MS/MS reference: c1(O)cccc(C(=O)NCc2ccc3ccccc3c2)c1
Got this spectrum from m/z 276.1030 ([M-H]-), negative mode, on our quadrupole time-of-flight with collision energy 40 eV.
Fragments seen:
tall: 92.027 [C6H4O-]; 93.036 [C6H5O-]
medium: 118.030 [C7H4NO-]; 127.055 [C10H7-]
short: 276.101 [C18H14NO2-]
Collision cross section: 177.3
